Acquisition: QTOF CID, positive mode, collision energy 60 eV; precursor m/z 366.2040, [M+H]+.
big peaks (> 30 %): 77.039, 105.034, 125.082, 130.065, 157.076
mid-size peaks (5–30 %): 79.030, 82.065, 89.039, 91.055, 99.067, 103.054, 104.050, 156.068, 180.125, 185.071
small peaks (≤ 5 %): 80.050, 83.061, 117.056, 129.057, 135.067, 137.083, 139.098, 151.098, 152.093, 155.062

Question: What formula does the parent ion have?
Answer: C19H24N7O+
Question: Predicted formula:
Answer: C19H23N7O
Question: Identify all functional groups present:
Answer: amide, benzene ring, piperidine, pyrazole
Question: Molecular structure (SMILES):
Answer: Cn1[nH]c(C2CCN(C(=O)c3ccc(Cn4cccn4)cc3)CC2)nc1=N
Question: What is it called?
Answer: 2-methyl-5-(1-{4-[(1H-pyrazol-1-yl)methyl]benzoyl}piperidin-4-yl)-2,3-dihydro-1H-1,2,4-triazol-3-imine
